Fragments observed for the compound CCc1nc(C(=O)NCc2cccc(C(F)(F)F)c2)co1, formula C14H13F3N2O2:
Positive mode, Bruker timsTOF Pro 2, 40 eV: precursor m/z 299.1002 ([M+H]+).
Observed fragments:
{96.045 <44> 109.046 <137> 119.030 <20> [C8H4F+] 124.040 <86> [C6H6NO2+] 139.036 <26> 159.042 <1000> [C8H6F3+]}
Ion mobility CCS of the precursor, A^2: 169.8
